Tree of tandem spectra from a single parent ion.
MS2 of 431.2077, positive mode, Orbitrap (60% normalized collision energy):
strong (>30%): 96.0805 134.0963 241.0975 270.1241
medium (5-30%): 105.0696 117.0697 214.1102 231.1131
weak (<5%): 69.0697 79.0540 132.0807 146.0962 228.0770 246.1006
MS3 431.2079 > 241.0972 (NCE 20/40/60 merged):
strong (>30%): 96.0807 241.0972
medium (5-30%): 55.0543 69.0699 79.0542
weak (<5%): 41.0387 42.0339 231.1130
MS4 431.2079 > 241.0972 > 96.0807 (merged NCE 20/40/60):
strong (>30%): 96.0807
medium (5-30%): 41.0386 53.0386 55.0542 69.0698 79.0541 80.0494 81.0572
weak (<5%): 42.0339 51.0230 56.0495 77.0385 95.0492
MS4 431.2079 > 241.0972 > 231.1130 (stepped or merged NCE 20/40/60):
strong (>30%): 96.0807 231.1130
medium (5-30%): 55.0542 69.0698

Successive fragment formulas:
C25H27N4O3+ -(C11H14N2O)-> C14H13N2O2+
adduct	[M+H]+
formula	C25H26N4O3
smiles	c1ccc2c(c1)CN(C(=O)CNC(=O)c1ccc3c(=O)n4c(nc3c1)CCCCC4)CC2
